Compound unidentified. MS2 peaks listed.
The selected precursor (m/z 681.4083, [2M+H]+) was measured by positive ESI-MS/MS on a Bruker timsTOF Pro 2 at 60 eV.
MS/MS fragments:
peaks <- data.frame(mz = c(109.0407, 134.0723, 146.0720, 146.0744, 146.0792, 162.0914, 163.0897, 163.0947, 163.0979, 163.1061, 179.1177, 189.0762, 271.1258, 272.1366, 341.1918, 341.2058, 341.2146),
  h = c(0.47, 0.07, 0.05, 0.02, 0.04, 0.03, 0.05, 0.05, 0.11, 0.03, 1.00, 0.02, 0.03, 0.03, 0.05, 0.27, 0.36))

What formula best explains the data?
C18H24N6O
Structure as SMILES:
CCC(CC)n1ncc(C(=O)NCc2nnc3ccc(C)cn23)c1C
Identity:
5-methyl-N-({6-methyl-[1,2,4]triazolo[4,3-a]pyridin-3-yl}methyl)-1-(pentan-3-yl)-1H-pyrazole-4-carboxamide
